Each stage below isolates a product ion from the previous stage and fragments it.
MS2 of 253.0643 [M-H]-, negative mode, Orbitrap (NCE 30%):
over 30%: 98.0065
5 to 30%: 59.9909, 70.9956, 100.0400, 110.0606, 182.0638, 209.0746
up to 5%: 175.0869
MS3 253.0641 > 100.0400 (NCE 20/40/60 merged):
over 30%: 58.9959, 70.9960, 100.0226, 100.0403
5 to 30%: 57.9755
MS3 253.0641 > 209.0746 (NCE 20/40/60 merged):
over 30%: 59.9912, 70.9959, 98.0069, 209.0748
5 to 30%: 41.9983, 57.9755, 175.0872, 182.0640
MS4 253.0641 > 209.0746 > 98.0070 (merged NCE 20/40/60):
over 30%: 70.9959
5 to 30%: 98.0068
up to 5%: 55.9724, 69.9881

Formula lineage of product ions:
C11H13N2O3S- -(C7H7NOS)-> C4H6NO2-
C11H13N2O3S- -(CO2)-> C10H13N2OS- -(C6H9NO)-> C4H4NS-
Q: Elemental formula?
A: C11H14N2O3S
Q: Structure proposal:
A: Cc1ncsc1C(=O)N1CCCCC1C(=O)O
